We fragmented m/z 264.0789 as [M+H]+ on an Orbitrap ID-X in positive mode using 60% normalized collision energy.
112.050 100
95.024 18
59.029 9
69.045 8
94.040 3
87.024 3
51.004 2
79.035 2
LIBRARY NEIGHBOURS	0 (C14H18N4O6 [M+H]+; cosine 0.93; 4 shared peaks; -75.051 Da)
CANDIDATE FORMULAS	C7H13F4N3OS (+0.3 ppm), C9H11F2N3O4 (-0.5 ppm), C9H17ClF3NS (-2.3 ppm); 15 CHNOPSFCl formulas within 5 ppm
FORMULA	C9H11F2N3O4
SMILES	Nc1ccn(C2OC(CO)C(O)C2(F)F)c(=O)n1
NAME	gemcitabine
MAIN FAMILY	Trichocomaceae
